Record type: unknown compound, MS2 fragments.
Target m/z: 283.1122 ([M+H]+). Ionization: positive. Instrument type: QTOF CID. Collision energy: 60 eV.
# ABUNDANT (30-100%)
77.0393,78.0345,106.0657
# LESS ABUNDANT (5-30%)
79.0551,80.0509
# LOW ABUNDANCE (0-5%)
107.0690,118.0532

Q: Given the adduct [M+H]+, what is the neutral mass? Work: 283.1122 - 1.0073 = 282.1049 Da.
Accurate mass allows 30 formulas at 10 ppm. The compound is C13H18N2O3S (+3.9 ppm, 6 rings plus double bonds).
Annotated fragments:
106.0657 C7H8N+, loss of C6H11NO3S
80.0509 C5H6N+, loss of C8H13NO3S
78.0345 C5H4N+, loss of C8H15NO3S
77.0393 C6H5+, loss of C7H14N2O3S
Bond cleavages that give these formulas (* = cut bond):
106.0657 *c1ncccc1CC
80.0509 *c1cccnc1*
78.0345 *c1cccnc1*
Hence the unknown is CCc1cccnc1C(=O)NC1CCCS(=O)(=O)C1, corresponding to C13H18N2O3S.
